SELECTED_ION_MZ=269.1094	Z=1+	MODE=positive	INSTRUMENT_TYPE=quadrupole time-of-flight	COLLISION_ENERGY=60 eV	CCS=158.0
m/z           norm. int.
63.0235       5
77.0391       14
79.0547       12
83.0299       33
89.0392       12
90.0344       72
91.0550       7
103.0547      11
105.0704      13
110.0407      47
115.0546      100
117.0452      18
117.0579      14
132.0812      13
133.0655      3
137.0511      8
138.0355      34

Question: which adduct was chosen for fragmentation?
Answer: [M+H]+
Question: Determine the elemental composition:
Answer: C16H13FN2O
Question: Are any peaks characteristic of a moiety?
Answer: 77.0391 = phenyl
Question: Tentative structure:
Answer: N#Cc1c(F)cccc1NC1c2ccccc2CC1O
